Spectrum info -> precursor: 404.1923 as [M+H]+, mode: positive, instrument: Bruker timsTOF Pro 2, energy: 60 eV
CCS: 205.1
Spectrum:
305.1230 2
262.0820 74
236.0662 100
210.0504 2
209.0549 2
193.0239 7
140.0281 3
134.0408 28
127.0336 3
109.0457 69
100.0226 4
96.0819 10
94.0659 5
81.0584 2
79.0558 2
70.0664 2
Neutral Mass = 403.1842
Precursor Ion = C20H27FN5OS+
Fragments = 262.0820 C13H13FN3S+, 236.0662 C11H11FN3S+, 109.0457 C7H6F+
Diagnostic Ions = 109.0457 = fluorobenzyl, 70.0664 = pyrrolinium (proline/pyrrolidine immonium)
Formula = C20H26FN5OS
Rdbe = 10
Groups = amide; tertiary amine; aniline nitrogen; benzene ring; piperazine; pyrrolidine; aryl fluoride
Smiles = CC(C(=O)N1CCCC1)N1CCN(c2nnc(Cc3ccc(F)cc3)s2)CC1
Name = 2-(4-{5-[(4-fluorophenyl)methyl]-1,3,4-thiadiazol-2-yl}piperazin-1-yl)-1-(pyrrolidin-1-yl)propan-1-one
